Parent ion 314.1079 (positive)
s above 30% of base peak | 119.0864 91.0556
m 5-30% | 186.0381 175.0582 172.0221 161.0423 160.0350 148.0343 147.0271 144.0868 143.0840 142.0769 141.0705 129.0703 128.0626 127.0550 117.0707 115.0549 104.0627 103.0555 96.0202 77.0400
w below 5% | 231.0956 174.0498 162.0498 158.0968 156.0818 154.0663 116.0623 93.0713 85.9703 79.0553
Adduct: [M+H]+
Formula: C15H15N5OS
Diagnostic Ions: 91.0556 = benzyl/tropylium, 77.0400 = phenyl
Smiles: Cc1ccc(Cc2cnc(NC(=O)c3c[nH]nn3)s2)cc1C
Instrument: Bruker timsTOF Pro 2
Collision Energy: 60 eV
Ccs: 179.7
